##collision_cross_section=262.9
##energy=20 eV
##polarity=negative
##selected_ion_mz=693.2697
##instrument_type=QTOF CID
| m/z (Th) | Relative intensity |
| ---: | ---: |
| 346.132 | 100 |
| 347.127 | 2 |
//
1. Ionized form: [2M-H]-
2. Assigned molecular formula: C19H17N5O2
3. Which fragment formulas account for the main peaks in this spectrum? 346.132 C19H16N5O2-
